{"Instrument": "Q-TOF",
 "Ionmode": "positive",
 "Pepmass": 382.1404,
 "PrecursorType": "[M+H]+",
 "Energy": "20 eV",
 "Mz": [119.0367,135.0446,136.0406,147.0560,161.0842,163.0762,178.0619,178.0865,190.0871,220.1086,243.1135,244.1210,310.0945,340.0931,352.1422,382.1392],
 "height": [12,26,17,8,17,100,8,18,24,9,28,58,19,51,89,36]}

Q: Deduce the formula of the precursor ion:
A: C20H20N3O5+
Q: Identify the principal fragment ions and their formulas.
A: 340.0931 C17H14N3O5+; 220.1086 C11H14N3O2+; 136.0406 C7H6NO2+; 135.0446 C8H7O2+; 119.0367 C7H5NO+
Q: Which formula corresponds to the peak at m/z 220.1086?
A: C11H14N3O2+
Q: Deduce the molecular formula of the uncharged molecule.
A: C20H19N3O5
Q: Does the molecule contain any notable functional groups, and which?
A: amide, benzene ring
Q: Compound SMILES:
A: CC(C)Oc1ccc(-c2nonc2NC(=O)C2COc3ccccc3O2)cc1
